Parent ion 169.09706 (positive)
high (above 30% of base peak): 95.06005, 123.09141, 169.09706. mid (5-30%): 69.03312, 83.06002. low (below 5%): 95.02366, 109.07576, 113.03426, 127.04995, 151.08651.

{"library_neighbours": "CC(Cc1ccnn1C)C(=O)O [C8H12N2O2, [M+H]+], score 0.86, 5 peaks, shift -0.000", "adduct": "[M+H]+", "candidate_formulas": "C8H12N2O2 (-0.6 ppm)", "formula": "C8H12N2O2", "fragments": "151.08651 C8H11N2O+, 123.09141 C7H11N2+, 95.06005 C5H7N2+, 83.06002 C4H7N2+, 69.03312 C4H5O+", "smiles": "CC(Cc1cnn(C)c1)C(=O)O", "name": "2-methyl-3-(1-methyl-1H-pyrazol-4-yl)propanoic acid", "instrument": "Orbitrap ID-X", "collision_energy": "NCE 20%"}
